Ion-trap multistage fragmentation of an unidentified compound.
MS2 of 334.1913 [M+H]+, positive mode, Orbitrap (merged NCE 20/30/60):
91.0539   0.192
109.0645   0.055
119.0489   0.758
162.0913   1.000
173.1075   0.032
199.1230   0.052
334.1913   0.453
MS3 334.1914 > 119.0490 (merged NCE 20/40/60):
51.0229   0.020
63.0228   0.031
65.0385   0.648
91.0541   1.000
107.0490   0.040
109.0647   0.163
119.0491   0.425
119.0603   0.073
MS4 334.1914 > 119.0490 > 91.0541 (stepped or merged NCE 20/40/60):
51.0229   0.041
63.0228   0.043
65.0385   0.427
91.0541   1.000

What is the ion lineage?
C21H24N3O+ -(C13H17N3)-> C8H7O+ -(CO)-> C7H7+
Question: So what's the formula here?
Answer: C21H23N3O
Question: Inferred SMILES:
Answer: c1cccc(-c2c(C)nn(CCNC(=O)c3ccccc3C)c2C)c1
